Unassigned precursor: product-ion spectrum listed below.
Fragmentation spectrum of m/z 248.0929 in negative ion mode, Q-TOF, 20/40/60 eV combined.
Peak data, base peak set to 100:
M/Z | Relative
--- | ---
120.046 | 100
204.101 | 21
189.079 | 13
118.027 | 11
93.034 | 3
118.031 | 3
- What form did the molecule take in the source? [M-H]-
- Computed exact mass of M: 249.1001
- Interpret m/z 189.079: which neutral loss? C2H3O2
- Molecular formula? C13H15NO4
- In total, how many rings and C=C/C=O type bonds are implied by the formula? 7
- Deduced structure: COc1ccc(C(NC(=O)C2CC2)C(=O)O)cc1
